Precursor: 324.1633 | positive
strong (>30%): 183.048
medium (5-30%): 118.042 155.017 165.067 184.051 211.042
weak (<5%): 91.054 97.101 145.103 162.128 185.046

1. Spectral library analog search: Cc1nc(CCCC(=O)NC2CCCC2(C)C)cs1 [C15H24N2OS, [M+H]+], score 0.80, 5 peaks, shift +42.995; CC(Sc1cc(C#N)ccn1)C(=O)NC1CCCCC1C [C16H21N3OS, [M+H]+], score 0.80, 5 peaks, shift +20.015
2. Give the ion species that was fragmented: [M+H]+
3. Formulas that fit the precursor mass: C15H19F2N5O (+0.8 ppm), C17H25NO3S (+1.6 ppm), C14H26FNO4S (-2.0 ppm), C15H27F2NS2 (+2.2 ppm), C12H23F2N5OS (-9.6 ppm); 28 CHNOPSFCl formulas within 10 ppm
4. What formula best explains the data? C17H25NO3S
5. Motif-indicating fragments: 91.054 = benzyl/tropylium
6. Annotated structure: CCS(=O)(=O)c1cccc(CC(=O)N2CC(C)(C)C2(C)C)c1
7. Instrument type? Bruker timsTOF Pro 2
8. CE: 40 eV
9. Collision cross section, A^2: 181.2
